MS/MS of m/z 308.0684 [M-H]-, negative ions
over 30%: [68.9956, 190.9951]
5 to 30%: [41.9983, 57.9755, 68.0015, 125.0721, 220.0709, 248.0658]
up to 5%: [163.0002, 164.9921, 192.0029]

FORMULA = C11H14F3N3O2S
PRECURSOR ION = C11H13F3N3O2S-
SMILES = CC(C)(C)C(=O)NC1(C(F)(F)F)N=C2SCCN2C1=O
INSTRUMENT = Orbitrap ID-X
COLLISION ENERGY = NCE 60
